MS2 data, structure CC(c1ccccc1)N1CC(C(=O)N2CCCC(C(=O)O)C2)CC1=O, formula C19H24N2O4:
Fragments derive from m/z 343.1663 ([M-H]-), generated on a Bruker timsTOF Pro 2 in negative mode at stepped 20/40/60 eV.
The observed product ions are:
major: 343.166 166.087
moderate: 299.176 138.093 128.072 98.025
